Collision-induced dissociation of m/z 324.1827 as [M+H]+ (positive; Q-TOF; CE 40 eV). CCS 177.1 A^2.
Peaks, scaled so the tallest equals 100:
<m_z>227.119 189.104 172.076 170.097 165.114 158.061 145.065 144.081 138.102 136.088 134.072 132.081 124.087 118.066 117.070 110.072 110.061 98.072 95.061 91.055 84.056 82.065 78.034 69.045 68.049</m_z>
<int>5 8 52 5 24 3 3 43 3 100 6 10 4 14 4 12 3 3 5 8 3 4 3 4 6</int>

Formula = C18H21N5O
Smiles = n12nc(C)nc1CCC(NCc1cc(-c3ccc(C)cc3)no1)C2
Name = 2-methyl-N-{[3-(4-methylphenyl)-1,2-oxazol-5-yl]methyl}-5H,6H,7H,8H-[1,2,4]triazolo[1,5-a]pyridin-6-amine
